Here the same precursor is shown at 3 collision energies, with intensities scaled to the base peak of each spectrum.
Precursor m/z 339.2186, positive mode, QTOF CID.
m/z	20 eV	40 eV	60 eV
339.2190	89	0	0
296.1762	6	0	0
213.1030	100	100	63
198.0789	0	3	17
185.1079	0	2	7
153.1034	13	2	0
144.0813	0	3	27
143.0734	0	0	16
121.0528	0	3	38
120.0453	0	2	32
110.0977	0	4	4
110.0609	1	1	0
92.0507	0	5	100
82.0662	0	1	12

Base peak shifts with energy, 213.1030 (C13H13N2O+) first, then 92.0507 (C6H6N+) at the top of the ramp.
Q: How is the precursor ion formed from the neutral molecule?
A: [M+H]+
Q: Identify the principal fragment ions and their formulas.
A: 213.1030 C13H13N2O+, 198.0789 C12H10N2O+, 153.1034 C8H13N2O+, 120.0453 C7H6NO+, 92.0507 C6H6N+, 82.0662 C5H8N+
Q: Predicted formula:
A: C20H26N4O
Q: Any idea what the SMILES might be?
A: Cc1cc(C(=O)N2CCC3(CN(C)C3)C2)c(C)n1Cc1ccncc1
